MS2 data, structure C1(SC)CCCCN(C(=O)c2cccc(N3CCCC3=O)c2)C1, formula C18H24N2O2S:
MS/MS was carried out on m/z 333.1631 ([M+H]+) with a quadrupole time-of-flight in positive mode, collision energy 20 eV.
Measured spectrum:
30-100%: [188.0709 [C11H10NO2+]	285.1601 [C17H21N2O2+]]
5-30%: [205.0979 [C11H13N2O2+]	217.0974 [C12H13N2O2+]	333.1635 [C18H25N2O2S+]]
0-5%: [98.0966 [C6H12N+]]
Collision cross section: 179.1
